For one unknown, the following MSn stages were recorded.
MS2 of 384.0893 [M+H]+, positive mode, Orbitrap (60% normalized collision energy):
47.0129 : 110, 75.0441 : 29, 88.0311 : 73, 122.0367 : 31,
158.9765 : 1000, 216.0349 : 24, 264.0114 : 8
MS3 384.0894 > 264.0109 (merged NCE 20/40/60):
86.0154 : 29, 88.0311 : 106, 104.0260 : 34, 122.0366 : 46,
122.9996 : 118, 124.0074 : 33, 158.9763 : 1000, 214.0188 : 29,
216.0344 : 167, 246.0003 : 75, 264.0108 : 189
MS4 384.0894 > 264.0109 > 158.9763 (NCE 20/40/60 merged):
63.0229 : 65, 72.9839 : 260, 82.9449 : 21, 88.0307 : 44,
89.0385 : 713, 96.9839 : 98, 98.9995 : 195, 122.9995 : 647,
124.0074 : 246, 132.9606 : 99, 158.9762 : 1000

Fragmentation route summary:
C15H25Cl2NO4P+ -(C5H12O3)-> C10H13Cl2NOP+ -(C3H8NOP)-> C7H5Cl2+
1. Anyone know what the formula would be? C15H24Cl2NO4P
2. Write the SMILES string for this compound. CCOC(OCC)P(=O)(O)CCCNCc1ccc(Cl)c(Cl)c1
